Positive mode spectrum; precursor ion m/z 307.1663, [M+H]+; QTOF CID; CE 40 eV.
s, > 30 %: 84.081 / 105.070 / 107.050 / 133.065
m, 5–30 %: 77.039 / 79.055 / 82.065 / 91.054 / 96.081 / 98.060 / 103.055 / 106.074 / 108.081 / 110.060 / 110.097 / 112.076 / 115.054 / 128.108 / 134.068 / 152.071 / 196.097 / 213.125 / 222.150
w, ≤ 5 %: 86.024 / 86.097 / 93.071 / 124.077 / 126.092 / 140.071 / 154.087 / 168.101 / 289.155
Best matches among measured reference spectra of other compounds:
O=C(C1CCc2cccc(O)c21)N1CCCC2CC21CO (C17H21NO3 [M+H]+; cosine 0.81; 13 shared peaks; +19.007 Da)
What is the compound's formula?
C16H22N2O4
Assign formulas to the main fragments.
133.065 C9H9O+, 110.097 C7H12N+, 107.050 C7H7O+, 105.070 C8H9+, 84.081 C5H10N+
Identify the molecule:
3-[2,2-dimethyl-6-(phenoxymethyl)morpholin-4-yl]-3-oxopropanamide
What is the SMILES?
CC1(C)CN(C(=O)CC(N)=O)CC(COc2ccccc2)O1
